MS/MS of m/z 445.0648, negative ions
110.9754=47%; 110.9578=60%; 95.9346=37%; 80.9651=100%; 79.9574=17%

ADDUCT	[M+Cl]-
CANDIDATE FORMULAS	C20H23ClO5S (-0.2 ppm), C12H27ClN2O7S2 (+1.4 ppm), C11H17ClF2N10OS (-2.5 ppm), C13H21Cl2FN8S (-4.1 ppm); 118 CHNOPSFCl formulas within 5 ppm
FORMULA	C20H23ClO5S
PRECURSOR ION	C20H23Cl2O5S-
FRAGMENTS	79.9574 O3S-
GROUPS	ketone; alcohol; methoxy; thioether; benzene ring; aryl chloride
SMILES	COc1cc(C(CC(=O)c2ccc(Cl)cc2)SCCO)cc(OC)c1OC
NAME	1-(4-chlorophenyl)-3-[(2-hydroxyethyl)sulfanyl]-3-(3,4,5-trimethoxyphenyl)propan-1-one
INSTRUMENT	Orbitrap ID-X, MSn scans merged into one pseudo-MS2
COLLISION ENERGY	NCE 15/20/40/60 merged
